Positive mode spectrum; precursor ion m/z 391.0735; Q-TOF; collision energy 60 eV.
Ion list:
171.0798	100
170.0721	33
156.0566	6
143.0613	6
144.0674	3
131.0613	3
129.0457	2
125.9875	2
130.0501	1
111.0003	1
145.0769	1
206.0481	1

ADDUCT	[M+H]+
FORMULA	C18H16Cl2N4O2
SMILES	COc1ccc(NC(=O)c2nc(-n3nc(C)cc3C)ccc2Cl)cc1Cl
